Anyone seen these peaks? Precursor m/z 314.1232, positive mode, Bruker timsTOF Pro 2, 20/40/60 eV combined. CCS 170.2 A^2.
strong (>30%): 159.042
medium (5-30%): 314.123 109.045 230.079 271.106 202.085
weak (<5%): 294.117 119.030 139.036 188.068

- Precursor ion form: [M+H]+
- Which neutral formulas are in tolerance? C12H21F2NO4S (0.0 ppm), C10H16ClN9O (-2.3 ppm), C13H14F3N5O (+2.8 ppm), C9H21Cl2N7O (-8.1 ppm); 36 CHNOPSFCl formulas within 10 ppm
- Formula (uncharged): C13H14F3N5O
- Determine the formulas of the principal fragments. 230.079 C11H11F3NO+, 159.042 C8H6F3+, 109.045 C7H6F+
- Can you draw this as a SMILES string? Cc1nnnn1CC(=O)N(C)Cc1cccc(C(F)(F)F)c1
